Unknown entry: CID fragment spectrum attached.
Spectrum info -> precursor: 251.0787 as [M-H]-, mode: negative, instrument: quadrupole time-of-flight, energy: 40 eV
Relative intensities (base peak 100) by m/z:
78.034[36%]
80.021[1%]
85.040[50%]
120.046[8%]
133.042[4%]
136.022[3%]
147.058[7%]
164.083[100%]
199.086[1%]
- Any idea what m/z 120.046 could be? C7H6NO-
- Give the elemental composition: C10H12N4O4
- Structural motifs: carboxylic acid, amide, urea, pyridine
- Candidate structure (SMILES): NC(=O)NCCNC(=O)c1cccc(C(=O)O)n1
- Which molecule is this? 6-{[2-(carbamoylamino)ethyl]carbamoyl}pyridine-2-carboxylic acid
